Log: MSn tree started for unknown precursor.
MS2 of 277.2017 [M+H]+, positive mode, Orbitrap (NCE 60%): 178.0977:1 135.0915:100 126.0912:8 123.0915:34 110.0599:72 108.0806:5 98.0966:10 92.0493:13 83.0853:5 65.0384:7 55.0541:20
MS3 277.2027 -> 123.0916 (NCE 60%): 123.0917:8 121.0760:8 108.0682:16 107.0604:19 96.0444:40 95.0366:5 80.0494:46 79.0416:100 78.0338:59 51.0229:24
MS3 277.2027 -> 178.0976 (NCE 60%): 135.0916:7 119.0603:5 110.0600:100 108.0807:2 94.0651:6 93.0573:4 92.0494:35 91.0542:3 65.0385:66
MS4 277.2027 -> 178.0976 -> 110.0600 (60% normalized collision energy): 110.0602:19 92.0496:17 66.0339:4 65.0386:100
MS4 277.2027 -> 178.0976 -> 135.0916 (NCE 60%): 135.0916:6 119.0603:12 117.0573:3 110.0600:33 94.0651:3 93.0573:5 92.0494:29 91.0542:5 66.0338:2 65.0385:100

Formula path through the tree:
C15H25N4O+ -(C8H14N2O)-> C7H11N2+
C15H25N4O+ -(C6H13N)-> C9H12N3O+ -(C3H4N2)-> C6H8NO+
C15H25N4O+ -(C6H13N)-> C9H12N3O+ -(CHNO)-> C8H11N2+
Which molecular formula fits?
C15H24N4O
Molecular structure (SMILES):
CN(C)c1ncccc1CNC(=O)N1CCCCCC1
